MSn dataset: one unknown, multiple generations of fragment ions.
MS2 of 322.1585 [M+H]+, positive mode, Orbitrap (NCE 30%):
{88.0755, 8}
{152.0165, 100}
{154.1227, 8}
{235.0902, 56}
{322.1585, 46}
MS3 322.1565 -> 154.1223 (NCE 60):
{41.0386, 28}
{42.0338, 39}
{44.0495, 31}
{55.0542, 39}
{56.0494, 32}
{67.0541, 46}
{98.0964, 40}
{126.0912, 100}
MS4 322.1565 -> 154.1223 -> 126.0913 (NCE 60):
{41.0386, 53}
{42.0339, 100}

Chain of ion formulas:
C16H24N3O2S+ -(C7H8N2OS)-> C9H16NO+ -(C2H4)-> C7H12NO+
Q: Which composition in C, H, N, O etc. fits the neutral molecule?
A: C16H23N3O2S
Q: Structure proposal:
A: CSc1ncccc1C(=O)NCC1(N2CCOCC2)CCC1
Q: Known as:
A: 2-(methylsulfanyl)-N-{[1-(morpholin-4-yl)cyclobutyl]methyl}pyridine-3-carboxamide
